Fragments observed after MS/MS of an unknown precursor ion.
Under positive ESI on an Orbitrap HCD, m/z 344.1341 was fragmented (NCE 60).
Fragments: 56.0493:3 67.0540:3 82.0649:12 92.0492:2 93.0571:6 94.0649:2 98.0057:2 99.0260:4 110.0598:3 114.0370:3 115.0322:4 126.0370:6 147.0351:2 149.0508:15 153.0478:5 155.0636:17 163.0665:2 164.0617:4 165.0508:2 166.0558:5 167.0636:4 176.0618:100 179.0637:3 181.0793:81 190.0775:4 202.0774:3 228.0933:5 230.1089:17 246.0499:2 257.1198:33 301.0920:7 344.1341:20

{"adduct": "[M+H]+", "formula": "C17H18FN5S", "smiles": "CCc1nnc(C2CCN(c3ncnc4ccc(F)cc34)CC2)s1"}
